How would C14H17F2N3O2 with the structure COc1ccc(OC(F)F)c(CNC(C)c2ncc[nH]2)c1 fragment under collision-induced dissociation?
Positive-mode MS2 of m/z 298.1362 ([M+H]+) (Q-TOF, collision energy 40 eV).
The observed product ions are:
<pre>
139.0557 (100) [C8H8FO+]
187.0568 (46) [C9H9F2O2+]
95.0608 (45) [C5H7N2+]
109.0451 (25) [C7H6F+]
121.0653 (11) [C8H9O+]
91.0546 (7) [C7H7+]
69.0453 (6) [C3H5N2+]
137.0599 (5) [C8H9O2+]
83.0296 (3)
96.0372 (2)
124.0325 (2)
</pre>
Ion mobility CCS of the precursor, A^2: 163.9
